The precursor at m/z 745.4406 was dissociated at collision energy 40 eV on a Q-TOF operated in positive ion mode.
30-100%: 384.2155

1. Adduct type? [2M+Na]+
2. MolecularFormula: C21H31NO4
3. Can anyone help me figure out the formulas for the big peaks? 384.2155 C21H31NNaO4+
